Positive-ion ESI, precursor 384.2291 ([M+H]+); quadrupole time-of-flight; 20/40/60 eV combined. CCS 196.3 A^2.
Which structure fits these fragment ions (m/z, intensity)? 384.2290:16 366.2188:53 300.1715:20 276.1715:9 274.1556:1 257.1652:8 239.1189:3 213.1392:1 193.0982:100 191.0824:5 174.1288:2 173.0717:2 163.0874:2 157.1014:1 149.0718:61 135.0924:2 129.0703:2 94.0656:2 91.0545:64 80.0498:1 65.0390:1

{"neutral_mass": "383.2209", "precursor_ion": "C22H30N3O3+", "fragments": "366.2188 C22H28N3O2+, 300.1715 C17H22N3O2+, 276.1715 C15H22N3O2+, 193.0982 C10H13N2O2+, 191.0824 C10H11N2O2+, 149.0718 C8H9N2O+, 91.0545 C7H7+", "neutral_losses": "H2O (water) to 366.2188", "diagnostic_ions": "91.0545 = benzyl/tropylium", "formula": "C22H29N3O3", "rdbe": "10", "groups": "amide, alcohol, benzene ring, pyrazole", "smiles": "CC1Cc2c(C(=O)N(Cc3ccccc3)CC3(CO)CC3)nn(C)c2C(C)O1"}
